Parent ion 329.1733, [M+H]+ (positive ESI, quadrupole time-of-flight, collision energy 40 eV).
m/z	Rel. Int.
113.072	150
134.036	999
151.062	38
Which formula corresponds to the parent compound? C16H20N6O2. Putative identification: 5-cyano-N-[(1S,2R)-2-[(1-ethyl-1H-pyrazol-4-yl)oxy]cyclopentyl]-1-methyl-1H-pyrazole-4-carboxamide. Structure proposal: CCn1cc(OC2CCCC2NC(=O)c2cnn(C)c2C#N)cn1.
